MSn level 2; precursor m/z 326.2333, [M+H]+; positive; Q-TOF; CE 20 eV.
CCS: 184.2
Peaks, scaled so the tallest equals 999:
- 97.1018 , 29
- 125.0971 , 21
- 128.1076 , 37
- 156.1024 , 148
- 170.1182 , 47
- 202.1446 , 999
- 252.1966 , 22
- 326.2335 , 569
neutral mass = 325.2253
precursor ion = C18H32NO4+
formula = C18H31NO4
groups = ester, amide, methoxy, piperidine
name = ethyl 1-(2-cyclohexylacetyl)-4-(methoxymethyl)piperidine-4-carboxylate
smiles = C1CC(COC)(C(=O)OCC)CCN1C(=O)CC1CCCCC1
